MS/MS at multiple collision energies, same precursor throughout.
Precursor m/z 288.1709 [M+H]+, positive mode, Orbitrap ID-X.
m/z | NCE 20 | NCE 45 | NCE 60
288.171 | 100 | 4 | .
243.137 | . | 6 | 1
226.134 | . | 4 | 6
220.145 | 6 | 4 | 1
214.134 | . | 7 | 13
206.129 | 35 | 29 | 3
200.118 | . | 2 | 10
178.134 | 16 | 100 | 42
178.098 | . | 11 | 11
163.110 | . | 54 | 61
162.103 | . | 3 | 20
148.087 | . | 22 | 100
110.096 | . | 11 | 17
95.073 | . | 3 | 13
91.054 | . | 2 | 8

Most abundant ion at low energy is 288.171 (C16H22N3O2+); at high energy it is 148.087 (C8H10N3+).
Exercise: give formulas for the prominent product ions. 214.134 C13H16N3+, 206.129 C11H16N3O+, 178.134 C10H16N3+, 178.098 C9H12N3O+, 163.110 C9H13N3+, 162.103 C9H12N3+, 148.087 C8H10N3+, 110.096 C7H12N+
Give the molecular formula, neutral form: C16H21N3O2
Compound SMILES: c1(C2CN(c3nccc(C(C)(C)C)n3)CCO2)ccco1
